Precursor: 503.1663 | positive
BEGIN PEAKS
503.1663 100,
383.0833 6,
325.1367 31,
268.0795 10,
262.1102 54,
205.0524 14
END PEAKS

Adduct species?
[M+H]+
Proposed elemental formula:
C28H27ClN4OS
Best-matching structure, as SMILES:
Cc1ccc(NCCN(C)CCNc2ccnc3cc(Cl)ccc23)c2c(=O)c3ccccc3sc12
MS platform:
Orbitrap ID-X
Energy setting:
NCE 20%
